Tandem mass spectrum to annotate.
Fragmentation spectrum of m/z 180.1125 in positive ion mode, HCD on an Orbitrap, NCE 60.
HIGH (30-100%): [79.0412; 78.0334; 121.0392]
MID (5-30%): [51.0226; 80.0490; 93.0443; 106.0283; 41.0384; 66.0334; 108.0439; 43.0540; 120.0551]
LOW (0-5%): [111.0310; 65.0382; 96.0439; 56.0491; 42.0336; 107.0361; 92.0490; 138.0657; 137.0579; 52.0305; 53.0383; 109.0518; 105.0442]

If [M+H]+ is correct, the neutral compound is 180.1125 - 1.0073 = 179.1052 Da.
A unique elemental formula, C9H13N3O, is obtained at 5 ppm (-3.6 ppm; RDBE 5).
Diagnostic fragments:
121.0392 C6H5N2O+, loss of C3H9N
106.0283 C6H4NO+, loss of C3H10N2
93.0443 C5H5N2+, loss of C4H9NO
80.0490 C5H6N+, loss of C4H8N2O
79.0412 C5H5N+, loss of C4H9N2O
78.0334 C5H4N+, loss of C4H10N2O
41.0384 C3H5+, loss of C6H9N3O
Final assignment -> iproniazid, C9H13N3O, CC(C)NNC(=O)c1ccncc1
Chemical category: Pyridines and derivatives / Pyridinecarboxylic acids and derivatives
